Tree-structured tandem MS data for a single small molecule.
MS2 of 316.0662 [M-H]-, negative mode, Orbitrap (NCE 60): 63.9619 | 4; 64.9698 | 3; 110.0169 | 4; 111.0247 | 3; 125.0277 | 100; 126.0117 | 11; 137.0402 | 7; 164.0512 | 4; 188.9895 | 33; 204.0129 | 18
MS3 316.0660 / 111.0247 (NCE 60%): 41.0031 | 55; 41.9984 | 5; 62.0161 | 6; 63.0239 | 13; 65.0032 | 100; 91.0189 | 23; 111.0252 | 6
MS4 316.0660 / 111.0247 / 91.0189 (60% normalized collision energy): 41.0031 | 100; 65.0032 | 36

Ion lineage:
C13H15FNO5S-, minus C7H11NO4S gives C6H4FO-, minus FH gives C6H3O-
Which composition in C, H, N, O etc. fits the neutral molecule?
C13H16FNO5S
What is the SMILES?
COc1ccc(S(=O)(=O)NC2CCC(C(=O)O)C2)cc1F
